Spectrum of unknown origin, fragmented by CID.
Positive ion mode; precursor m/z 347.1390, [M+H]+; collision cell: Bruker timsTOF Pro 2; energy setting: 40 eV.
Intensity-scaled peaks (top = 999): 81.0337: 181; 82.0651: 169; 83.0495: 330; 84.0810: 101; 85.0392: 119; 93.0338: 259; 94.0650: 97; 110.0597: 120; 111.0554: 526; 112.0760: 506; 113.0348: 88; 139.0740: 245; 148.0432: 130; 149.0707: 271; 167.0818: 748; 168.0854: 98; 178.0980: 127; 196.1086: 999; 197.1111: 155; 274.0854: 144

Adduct [M+H]+ -> M = 347.1390 - 1.0073 = 346.1317 Da
Considering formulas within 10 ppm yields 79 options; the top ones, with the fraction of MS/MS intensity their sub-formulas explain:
C12H20FN6O3P -0.4 ppm, 96%
C11H16F2N8O3 +1.1 ppm, 97%
C13H22N4O5S +1.8 ppm, 100%
C16H18F4N2O2 +3.7 ppm, 96%
Best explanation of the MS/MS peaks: C13H22N4O5S (+1.8 ppm, RDBE 5).
Fragments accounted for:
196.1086 C9H14N3O2+, loss of C4H9NO3S
167.0818 C8H11N2O2+, loss of C5H12N2O3S
112.0760 C6H10NO+, loss of C7H13N3O4S
111.0554 C5H7N2O+, loss of C8H16N2O4S
83.0495 C5H7O+, loss of C8H16N4O4S
Fragment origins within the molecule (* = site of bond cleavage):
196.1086 *CN(*)CC1CCC(c2nc(C)no2)O1
167.0818 *CC1CCC(c2nc(C)no2)O1
111.0554 *CC(*)c1nc(C)no1
83.0495 *CC1CCC(*)O1
Output: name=N-ethyl-2-(N-{[(2R,5S)-5-(3-methyl-1,2,4-oxadiazol-5-yl)oxolan-2-yl]methyl}methanesulfonamido)acetamide; formula=C13H22N4O5S; smiles=CCNC(=O)CN(CC1CCC(c2nc(C)no2)O1)S(C)(=O)=O
